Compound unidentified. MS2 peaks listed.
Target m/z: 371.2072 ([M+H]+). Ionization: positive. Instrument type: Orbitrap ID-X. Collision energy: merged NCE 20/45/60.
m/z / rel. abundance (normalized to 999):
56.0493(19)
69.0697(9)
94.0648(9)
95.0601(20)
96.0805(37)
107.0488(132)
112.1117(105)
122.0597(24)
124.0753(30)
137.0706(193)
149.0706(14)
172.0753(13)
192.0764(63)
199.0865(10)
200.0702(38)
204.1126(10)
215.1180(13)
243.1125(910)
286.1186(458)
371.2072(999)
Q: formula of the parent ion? C20H27N4O3+
Molecular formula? C20H26N4O3
What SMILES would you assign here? c1(C2NC(=O)N(C)C3=C2C(=O)N(CCN2CCCCC2)C3)ccc(O)cc1
